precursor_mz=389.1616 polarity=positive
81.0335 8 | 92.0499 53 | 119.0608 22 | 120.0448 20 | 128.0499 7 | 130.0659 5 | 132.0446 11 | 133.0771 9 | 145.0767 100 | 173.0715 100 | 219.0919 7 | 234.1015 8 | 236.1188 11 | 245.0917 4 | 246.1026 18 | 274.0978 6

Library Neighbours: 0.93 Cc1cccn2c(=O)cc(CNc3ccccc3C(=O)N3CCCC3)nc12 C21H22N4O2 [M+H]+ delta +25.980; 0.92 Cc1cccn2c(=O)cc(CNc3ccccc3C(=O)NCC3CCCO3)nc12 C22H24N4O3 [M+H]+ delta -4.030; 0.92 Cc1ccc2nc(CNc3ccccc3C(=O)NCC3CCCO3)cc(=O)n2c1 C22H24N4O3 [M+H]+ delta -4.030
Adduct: [M+H]+
Candidate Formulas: C22H20N4O3 (+2.0 ppm), C14H24F4N4O2S (-3.3 ppm), C22H23ClF2N2 (+6.5 ppm), C12H24N10OS2 (-8.4 ppm); 117 CHNOPSFCl formulas within 10 ppm
Formula: C22H20N4O3
Fragments: 173.0715 C10H9N2O+; 145.0767 C9H9N2+; 92.0499 C6H6N+
Groups: amide; aniline nitrogen; benzene ring; pyridine; furan; pyrimidine
Smiles: Cc1cccn2c(=O)cc(CNc3ccccc3C(=O)NCc3ccco3)nc12
Instrument: Bruker timsTOF Pro 2
Collision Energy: 60 eV
Ccs: 188.8
